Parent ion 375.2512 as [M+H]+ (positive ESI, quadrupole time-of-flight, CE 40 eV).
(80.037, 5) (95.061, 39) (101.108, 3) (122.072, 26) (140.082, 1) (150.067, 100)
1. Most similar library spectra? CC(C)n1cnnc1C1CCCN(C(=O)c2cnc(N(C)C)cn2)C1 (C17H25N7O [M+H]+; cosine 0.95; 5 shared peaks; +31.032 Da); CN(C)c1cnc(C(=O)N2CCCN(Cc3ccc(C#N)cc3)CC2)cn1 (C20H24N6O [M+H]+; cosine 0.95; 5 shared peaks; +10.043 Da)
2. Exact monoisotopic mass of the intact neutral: 374.2430
3. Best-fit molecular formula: C19H30N6O2
4. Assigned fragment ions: 150.067 C7H8N3O+, 122.072 C6H8N3+, 95.061 C5H7N2+, 80.037 C4H4N2+
5. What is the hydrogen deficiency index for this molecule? 8
6. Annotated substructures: amide; tertiary amine; piperidine; piperazine
7. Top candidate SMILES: CN1CCN(C(=O)CC2CCN(C(=O)c3cnc(N(C)C)cn3)CC2)CC1
8. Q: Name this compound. 2-{1-[5-(dimethylamino)pyrazine-2-carbonyl]piperidin-4-yl}-1-(4-methylpiperazin-1-yl)ethan-1-one
